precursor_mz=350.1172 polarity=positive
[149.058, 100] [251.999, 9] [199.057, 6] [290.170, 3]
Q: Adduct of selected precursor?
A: [M+H]+
Q: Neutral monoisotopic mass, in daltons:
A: 349.1096
Q: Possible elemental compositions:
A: C16H19N3O4S (+0.8 ppm), C8H19Cl2F2N9 (-2.7 ppm), C14H24NO5PS (-3.9 ppm), C12H12F5N7 (+7.1 ppm); 83 CHNOPSFCl formulas within 10 ppm
Q: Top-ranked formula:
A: C16H19N3O4S
Q: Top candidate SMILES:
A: CCOc1ccc(C(=O)NCCS(=O)(=O)Nc2ccccn2)cc1
Q: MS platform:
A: Bruker timsTOF Pro 2
Q: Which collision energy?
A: 40 eV
Q: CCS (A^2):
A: 260.4
